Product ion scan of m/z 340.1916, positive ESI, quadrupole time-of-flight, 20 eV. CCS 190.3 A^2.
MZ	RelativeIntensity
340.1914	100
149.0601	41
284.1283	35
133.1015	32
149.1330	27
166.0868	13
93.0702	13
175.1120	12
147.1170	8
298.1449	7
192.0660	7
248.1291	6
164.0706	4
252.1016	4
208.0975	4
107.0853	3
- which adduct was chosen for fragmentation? [M+H-H2O]+
- Chemical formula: C21H27NO4
- Enter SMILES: COC(=O)c1ccc(CNC(=O)CC23CC4CC(CC(O)(C4)C2)C3)cc1
